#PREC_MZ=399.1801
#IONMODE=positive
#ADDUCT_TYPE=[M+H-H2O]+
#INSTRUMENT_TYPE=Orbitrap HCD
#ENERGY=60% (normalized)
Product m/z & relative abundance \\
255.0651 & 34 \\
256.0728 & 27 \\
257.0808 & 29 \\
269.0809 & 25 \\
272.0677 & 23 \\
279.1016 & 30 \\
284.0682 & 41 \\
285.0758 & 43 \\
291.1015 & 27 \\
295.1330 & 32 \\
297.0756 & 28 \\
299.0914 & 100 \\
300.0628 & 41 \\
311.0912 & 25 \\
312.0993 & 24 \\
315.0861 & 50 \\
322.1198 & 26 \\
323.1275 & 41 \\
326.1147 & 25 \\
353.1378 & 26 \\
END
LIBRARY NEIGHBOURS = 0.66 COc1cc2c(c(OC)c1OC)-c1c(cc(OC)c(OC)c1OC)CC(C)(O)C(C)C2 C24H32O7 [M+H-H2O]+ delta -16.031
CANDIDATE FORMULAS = C23H28O7 (-0.3 ppm), C19H24F4N4O2 (-0.4 ppm), C15H30ClFN4O6 (-1.0 ppm), C18H29ClN4O5 (+1.8 ppm), C23H32Cl2F2 (-3.7 ppm); 66 CHNOPSFCl formulas within 5 ppm
FORMULA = C23H28O7
PRECURSOR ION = C23H27O6+
CLASS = Phenylpropanoids and polyketides > Tannins
SMILES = COc1cc2c(c(OC)c1OC)-c1c(cc3c(c1OC)OCO3)CC(C)C(C)C2O
NAME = Gomisin O
